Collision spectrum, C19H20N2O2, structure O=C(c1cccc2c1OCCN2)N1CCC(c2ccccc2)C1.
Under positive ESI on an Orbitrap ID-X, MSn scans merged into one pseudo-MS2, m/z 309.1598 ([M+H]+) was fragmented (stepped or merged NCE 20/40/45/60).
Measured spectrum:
over 30%: m/z 131.0855 [C10H11+] 162.0549 [C9H8NO2+] 309.1600 [C19H21N2O2+]
5 to 30%: m/z 79.0541 [C6H7+] 91.0541 [C7H7+] 95.0491 106.0651 [C7H8N+]
